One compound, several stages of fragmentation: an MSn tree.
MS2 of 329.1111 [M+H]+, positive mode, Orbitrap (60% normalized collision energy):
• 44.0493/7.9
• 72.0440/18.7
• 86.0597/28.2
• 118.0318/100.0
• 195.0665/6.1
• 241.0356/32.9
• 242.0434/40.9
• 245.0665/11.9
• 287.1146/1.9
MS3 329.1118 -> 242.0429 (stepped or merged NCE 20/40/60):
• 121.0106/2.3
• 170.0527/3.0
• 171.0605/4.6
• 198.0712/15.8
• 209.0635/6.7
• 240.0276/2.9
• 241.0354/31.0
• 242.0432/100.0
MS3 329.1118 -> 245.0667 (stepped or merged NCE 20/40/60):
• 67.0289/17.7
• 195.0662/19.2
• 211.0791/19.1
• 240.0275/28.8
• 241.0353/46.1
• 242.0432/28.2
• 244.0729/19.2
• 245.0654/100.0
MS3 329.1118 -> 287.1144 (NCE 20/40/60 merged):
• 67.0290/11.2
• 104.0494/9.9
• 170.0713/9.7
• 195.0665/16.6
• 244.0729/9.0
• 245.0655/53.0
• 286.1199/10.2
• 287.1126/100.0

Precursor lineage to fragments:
C18H18FN2OS+ -(C4H9NO)-> C14H9FNS+
C18H18FN2OS+ -(CNO)-> C17H18FNS+
What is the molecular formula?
C18H17FN2OS
Top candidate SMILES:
CC(=O)NCCSc1c(-c2ccc(F)cc2)[nH]c2ccccc12
